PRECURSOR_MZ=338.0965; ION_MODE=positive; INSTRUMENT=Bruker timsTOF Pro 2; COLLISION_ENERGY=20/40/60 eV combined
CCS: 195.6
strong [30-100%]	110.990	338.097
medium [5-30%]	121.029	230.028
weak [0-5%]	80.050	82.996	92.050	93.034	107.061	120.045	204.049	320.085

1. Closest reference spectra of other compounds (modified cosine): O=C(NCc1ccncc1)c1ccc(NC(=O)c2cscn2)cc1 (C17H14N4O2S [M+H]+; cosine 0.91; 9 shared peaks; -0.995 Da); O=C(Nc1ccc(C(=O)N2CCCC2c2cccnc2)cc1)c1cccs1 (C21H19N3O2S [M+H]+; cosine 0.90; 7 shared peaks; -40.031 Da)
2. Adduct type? [M+H]+
3. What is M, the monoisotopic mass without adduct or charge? 337.0885
4. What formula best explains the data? C18H15N3O2S
5. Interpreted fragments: 230.028 C12H8NO2S+; 110.990 C5H3OS+; 82.996 C4H3S+
6. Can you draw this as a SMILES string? O=C(NCc1ccncc1)c1ccc(NC(=O)c2ccsc2)cc1
